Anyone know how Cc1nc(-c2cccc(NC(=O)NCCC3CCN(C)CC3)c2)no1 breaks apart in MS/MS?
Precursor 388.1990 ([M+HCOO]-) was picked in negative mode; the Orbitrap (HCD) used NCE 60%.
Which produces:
Big peaks | 44.9977; 83.0245 [C3H3N2O-]
Mid-size peaks | 132.0561 [C7H6N3-]
